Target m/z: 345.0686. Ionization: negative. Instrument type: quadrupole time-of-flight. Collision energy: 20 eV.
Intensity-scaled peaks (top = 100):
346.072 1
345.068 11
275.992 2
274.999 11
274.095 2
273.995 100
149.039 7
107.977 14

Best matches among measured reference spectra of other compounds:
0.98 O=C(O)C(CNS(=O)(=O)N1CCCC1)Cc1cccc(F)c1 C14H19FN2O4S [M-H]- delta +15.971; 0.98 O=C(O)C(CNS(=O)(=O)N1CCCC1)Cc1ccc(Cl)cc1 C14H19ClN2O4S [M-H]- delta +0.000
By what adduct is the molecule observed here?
[M-H]-
Elemental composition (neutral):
C14H19ClN2O4S
What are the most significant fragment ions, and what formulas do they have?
273.995 C10H9ClNO4S-, 149.039 C4H9N2O2S-
rdbe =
6
Best-matching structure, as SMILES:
O=C(O)C(CNS(=O)(=O)N1CCCC1)Cc1cccc(Cl)c1
